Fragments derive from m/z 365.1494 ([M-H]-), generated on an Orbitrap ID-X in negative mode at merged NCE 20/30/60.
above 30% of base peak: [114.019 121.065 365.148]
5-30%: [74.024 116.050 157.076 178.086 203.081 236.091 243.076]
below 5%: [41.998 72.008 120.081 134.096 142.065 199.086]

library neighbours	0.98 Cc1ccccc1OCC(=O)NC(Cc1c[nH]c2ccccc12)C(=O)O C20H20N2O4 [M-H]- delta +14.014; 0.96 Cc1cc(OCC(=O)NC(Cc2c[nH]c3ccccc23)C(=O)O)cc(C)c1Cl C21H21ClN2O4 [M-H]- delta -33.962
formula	C21H22N2O4
fragments	243.076 C13H11N2O3-, 236.091 C12H14NO4-, 203.081 C11H11N2O2-, 178.086 C10H12NO2-, 157.076 C10H9N2-, 121.065 C8H9O-, 116.050 C8H6N-, 114.019 C4H4NO3-
name	2-[2-(2,5-dimethylphenoxy)acetamido]-3-(1H-indol-3-yl)propanoicacid
smiles	Cc1ccc(C)c(OCC(=O)NC(Cc2c[nH]c3ccccc23)C(=O)O)c1
